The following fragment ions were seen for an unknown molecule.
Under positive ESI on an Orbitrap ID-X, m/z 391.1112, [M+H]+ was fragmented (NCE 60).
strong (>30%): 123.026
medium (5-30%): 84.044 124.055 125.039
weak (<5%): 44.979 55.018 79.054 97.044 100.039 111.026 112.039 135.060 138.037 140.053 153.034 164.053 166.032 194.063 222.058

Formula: C19H19FN2O4S
Smiles: O=C(CCC(=O)N1CCc2sccc2C1)NC(C(=O)O)c1ccccc1F
